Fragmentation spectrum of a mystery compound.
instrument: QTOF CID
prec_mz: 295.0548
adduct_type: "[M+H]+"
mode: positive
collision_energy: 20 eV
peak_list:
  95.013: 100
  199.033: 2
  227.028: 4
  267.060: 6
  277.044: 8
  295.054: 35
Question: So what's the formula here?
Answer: C16H10N2O2S
Question: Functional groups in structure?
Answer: amide, nitrile, benzene ring, furan, thiophene
Question: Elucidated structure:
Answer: N#Cc1cc(-c2ccccc2)sc1NC(=O)c1ccoc1
